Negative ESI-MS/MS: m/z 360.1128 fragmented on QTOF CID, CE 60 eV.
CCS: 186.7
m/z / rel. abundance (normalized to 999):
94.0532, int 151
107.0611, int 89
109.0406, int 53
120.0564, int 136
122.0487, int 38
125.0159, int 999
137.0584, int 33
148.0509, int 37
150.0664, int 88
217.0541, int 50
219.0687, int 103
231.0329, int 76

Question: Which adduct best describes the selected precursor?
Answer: [M-H]-
Question: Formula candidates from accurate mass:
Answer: C18H20ClN3O3 (+2.1 ppm), C16H16F5N3O (-3.5 ppm), C11H14F3N9O2 (-6.0 ppm), C18H23Cl2F2N (+7.0 ppm), C10H21F2N5O5S (-8.5 ppm); 89 CHNOPSFCl formulas within 10 ppm
Question: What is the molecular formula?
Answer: C18H20ClN3O3
Question: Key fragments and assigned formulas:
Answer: 231.0329 C12H8ClN2O-, 219.0687 C12H12ClN2-, 217.0541 C12H10ClN2-, 150.0664 C7H8N3O-, 125.0159 C7H6Cl-, 120.0564 C6H6N3-, 107.0611 C6H7N2-, 94.0532 C5H6N2-
Question: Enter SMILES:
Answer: Cc1nn(Cc2ccc(Cl)cc2)c(C)c1C(=O)N1CCC(C(=O)O)C1
